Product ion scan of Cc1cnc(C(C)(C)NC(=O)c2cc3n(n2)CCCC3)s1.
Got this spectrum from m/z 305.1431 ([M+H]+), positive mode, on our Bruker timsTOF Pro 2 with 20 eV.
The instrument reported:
strong (>30%): 140.0537
medium (5-30%): 149.0716 166.0981
weak (<5%): 305.1436
